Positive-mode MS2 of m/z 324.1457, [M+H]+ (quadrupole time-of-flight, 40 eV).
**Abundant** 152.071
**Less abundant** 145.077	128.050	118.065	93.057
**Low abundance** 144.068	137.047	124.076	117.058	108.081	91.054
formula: C17H17N5O2
smiles: CCc1cnccc1C(=O)Nc1ccc(-n2cc(CO)nn2)cc1
